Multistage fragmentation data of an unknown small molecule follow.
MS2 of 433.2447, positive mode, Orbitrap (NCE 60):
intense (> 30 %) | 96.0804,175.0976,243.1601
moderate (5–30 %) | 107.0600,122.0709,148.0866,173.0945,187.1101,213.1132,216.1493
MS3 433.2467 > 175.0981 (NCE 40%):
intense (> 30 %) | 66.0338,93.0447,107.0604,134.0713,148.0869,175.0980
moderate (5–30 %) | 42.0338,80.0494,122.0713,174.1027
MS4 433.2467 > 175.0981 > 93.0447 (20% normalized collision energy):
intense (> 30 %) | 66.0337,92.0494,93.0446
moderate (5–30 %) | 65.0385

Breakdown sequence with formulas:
C23H29N8O+ -(C14H18N4O)-> C9H11N4+ -(C4H6N2)-> C5H5N2+
1. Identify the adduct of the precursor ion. [M+H]+
2. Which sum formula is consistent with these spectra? C23H28N8O
3. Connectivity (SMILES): Cc1cc(N2CCC(COc3cc(-n4nc(C)cc4C)ncn3)CC2)n2nc(C)cc2n1
